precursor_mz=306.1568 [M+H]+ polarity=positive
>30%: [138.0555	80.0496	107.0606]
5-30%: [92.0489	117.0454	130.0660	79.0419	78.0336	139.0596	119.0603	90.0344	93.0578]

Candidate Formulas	C11H20FN5O4 (-1.3 ppm), C14H19N5O3 (+2.4 ppm), C13H23NO7 (+6.8 ppm), C11H23N5O3S (-8.6 ppm), C9H17F2N9O (-9.5 ppm); 18 CHNOPSFCl formulas within 10 ppm
Formula	C14H19N5O3
Rdbe	8
Groups	amide; methoxy; pyrrolidine
Smiles	COC1CN(C(=O)c2cc(C(C)C)on2)CC1c1c[nH]nn1
Name	4-[(3S,4S)-4-methoxy-1-[5-(propan-2-yl)-1,2-oxazole-3-carbonyl]pyrrolidin-3-yl]-1H-1,2,3-triazole
Instrument	Bruker timsTOF Pro 2
Collision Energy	60 eV
Ccs	172.8
